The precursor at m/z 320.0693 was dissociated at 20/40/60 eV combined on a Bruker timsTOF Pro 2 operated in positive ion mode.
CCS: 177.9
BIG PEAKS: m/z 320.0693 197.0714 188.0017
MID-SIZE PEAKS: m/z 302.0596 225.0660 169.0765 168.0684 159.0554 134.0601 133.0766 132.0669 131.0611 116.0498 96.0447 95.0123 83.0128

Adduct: [M+H]+
Neutral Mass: 319.0627
Precursor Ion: C14H14N3O4S+
Fragments: 302.0596 C14H12N3O3S+, 225.0660 C13H9N2O2+, 197.0714 C12H9N2O+, 188.0017 C6H6NO4S+, 159.0554 C9H7N2O+, 133.0766 C8H9N2+, 131.0611 C8H7N2+, 116.0498 C8H6N+
Neutral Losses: H2O (water) to 302.0596
Formula: C14H13N3O4S
Rdbe: 10
Groups: amide, sulfonamide, benzene ring, indole, furan
Smiles: CNS(=O)(=O)c1cc(C(=O)Nc2cccc3[nH]ccc23)co1
